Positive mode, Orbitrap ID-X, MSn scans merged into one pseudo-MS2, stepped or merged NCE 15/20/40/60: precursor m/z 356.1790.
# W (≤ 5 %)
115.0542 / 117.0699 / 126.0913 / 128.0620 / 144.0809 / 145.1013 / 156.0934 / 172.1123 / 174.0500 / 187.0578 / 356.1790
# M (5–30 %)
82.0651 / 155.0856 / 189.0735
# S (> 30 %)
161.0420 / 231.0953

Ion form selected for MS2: [M+H]+. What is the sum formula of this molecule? C20H25N3OS. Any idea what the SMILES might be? Cc1sc(NC(=O)CCC2CCNC2)nc1-c1ccc2c(c1)CCC2.
